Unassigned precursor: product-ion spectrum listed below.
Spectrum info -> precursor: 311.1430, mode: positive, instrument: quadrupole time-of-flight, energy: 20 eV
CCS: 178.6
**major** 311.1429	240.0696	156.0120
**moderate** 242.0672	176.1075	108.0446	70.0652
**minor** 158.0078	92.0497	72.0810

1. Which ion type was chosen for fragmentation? [M+H]+
2. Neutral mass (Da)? 310.1351
3. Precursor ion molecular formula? C15H23N2O3S+
4. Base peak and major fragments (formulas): 240.0696 C11H14NO3S+, 176.1075 C11H14NO+, 156.0120 C6H6NO2S+, 72.0810 C4H10N+, 70.0652 C4H8N+
5. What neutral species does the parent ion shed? C4H9N (pyrrolidine) to 240.0696
6. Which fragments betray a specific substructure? 70.0652 = pyrrolinium (proline/pyrrolidine immonium)
7. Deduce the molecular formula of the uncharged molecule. C15H22N2O3S
8. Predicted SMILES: O=S(=O)(c1ccc(NC(=O)CC(C)C)cc1)N1CCCC1
